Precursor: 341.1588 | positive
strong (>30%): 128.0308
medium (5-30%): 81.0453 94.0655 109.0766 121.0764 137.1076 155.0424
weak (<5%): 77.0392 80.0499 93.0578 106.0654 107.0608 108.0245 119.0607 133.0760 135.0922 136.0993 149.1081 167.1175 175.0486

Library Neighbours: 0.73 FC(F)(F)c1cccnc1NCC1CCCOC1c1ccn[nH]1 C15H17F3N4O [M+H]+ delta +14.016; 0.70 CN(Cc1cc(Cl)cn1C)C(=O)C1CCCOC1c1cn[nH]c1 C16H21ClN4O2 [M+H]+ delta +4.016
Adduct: [M+H]+
Neutral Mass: 340.1511
Candidate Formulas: C11H25N4O6P (+1.0 ppm), C16H19F3N4O (+1.3 ppm), C15H21FN4O4 (-9.3 ppm); 53 CHNOPSFCl formulas within 10 ppm
Formula: C16H19F3N4O
Fragments: 167.1175 C9H15N2O+, 137.1076 C8H13N2+, 128.0308 C6H4F2N+, 121.0764 C7H9N2+, 119.0607 C7H7N2+, 109.0766 C6H9N2+, 94.0655 C6H8N+, 81.0453 C4H5N2+
Smiles: CCn1cc(C2OCCC2CNc2ncccc2C(F)(F)F)cn1
Instrument: Bruker timsTOF Pro 2
Collision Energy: 60 eV
Ccs: 174.4
